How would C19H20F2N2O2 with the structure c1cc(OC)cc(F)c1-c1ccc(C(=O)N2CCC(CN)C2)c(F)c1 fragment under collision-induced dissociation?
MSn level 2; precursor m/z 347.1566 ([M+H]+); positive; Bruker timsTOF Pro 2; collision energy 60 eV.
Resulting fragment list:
Mass                      Relative intensity [%]    annotation
156.0376                  7
169.0455                  3
170.0533                  5
171.0603                  3                         C12H8F+
175.0359                  24                        C11H5F2+
176.0436                  92                        C11H6F2+
184.0328                  3
188.0439                  35                        C12H6F2+
203.0305                  4                         C12H5F2O+
204.0388                  100                       C12H6F2O+
218.0543                  4                         C13H8F2O+
219.0625                  16                        C13H9F2O+
232.0339                  17                        C13H6F2O2+
247.0577                  26                        C14H9F2O2+
CCS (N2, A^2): 187.0
